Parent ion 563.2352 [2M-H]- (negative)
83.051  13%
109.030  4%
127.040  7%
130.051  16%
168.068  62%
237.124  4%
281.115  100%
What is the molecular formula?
C13H18N2O5
What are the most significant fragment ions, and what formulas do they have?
281.115 C13H17N2O5-; 237.124 C12H17N2O3-; 168.068 C8H10NO3-; 130.051 C5H8NO3-; 127.040 C6H7O3-; 109.030 C6H5O2-; 83.051 C5H7O-
Q: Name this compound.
4-[2-(3,5-dimethyl-1,2-oxazol-4-yl)propanoyl]morpholine-3-carboxylic acid
2D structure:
Cc1noc(C)c1C(C)C(=O)N1CCOCC1C(=O)O
Instrument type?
Bruker timsTOF Pro 2
Which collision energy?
20/40/60 eV combined
CCS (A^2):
226.7
